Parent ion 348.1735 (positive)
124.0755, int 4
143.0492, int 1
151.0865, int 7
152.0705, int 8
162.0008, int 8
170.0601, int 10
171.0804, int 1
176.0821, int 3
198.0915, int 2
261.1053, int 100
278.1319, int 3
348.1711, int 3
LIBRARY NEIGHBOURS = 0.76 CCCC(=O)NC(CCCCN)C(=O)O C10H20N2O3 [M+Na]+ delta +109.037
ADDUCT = [M+H]+
FORMULA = C18H25N3O2S
PRECURSOR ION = C18H26N3O2S+
FRAGMENTS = 261.1053 C14H17N2OS+, 170.0601 C11H8NO+, 162.0008 C8H4NOS+, 124.0755 C7H10NO+
RDBE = 8
SMILES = CC(C)C(=O)NC(=S)Nc1ccc(C(=O)N2CCCCCC2)cc1
INSTRUMENT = Orbitrap ID-X
COLLISION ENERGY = NCE 30%
